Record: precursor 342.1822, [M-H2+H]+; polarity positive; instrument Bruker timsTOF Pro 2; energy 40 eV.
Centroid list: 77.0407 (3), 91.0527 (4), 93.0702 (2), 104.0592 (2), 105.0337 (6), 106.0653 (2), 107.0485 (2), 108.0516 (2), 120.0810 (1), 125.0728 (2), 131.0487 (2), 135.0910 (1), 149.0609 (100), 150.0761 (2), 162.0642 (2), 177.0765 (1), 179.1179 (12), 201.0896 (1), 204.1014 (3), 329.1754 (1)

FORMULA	C19H25N3O3
SMILES	O(C)c1c(C2CCCN2Cc2cccc3c2OCCO3)c(C)nn1C
